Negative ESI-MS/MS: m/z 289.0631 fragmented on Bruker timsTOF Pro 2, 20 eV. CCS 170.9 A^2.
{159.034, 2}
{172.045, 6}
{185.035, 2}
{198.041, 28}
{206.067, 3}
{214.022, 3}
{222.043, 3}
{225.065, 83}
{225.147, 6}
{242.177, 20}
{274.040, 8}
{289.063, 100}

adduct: [M-H]-
neutral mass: 290.0701
formula: C12H13F3N2OS
fragments: 274.040 C11H9F3N2OS-; 225.065 C11H8F3N2-
smiles: FC(F)(F)c1ccc(C#N)cc1NCCCS(C)=O
